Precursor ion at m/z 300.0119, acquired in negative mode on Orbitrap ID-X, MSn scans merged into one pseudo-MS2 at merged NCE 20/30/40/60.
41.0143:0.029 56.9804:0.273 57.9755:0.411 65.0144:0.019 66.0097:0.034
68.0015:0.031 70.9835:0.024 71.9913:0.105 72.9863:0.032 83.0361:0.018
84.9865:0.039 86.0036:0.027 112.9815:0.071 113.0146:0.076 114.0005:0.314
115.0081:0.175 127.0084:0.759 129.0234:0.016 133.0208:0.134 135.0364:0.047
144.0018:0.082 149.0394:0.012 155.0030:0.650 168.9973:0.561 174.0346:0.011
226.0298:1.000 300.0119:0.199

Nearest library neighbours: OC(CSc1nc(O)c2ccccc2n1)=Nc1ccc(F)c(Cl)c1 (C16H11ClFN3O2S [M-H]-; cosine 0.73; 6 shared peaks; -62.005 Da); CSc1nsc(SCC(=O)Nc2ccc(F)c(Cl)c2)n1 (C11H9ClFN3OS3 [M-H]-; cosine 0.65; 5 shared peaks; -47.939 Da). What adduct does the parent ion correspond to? [M-H]-. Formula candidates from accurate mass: C8H5F2N7O2S (-0.6 ppm), C13H8ClN5S (+0.9 ppm), C11H10ClFN3O2P (+2.8 ppm), C10H9ClFN5OS (-2.9 ppm), C5H11F4N3O3S2 (+4.6 ppm); 29 CHNOPSFCl formulas within 5 ppm. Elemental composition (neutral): C10H9ClFN5OS. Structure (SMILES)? Nc1nc(SCC(=O)Nc2ccc(F)c(Cl)c2)n[nH]1.
